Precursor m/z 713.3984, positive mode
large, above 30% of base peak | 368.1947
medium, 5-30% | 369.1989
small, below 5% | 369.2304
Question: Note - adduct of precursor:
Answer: [2M+Na]+
Question: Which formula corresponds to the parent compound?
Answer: C19H27N3O3
Question: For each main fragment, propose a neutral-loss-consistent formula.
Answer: 368.1947 C19H27N3NaO3+
Question: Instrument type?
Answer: Bruker timsTOF Pro 2
Question: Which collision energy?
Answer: 40 eV
Question: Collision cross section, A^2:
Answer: 262.4
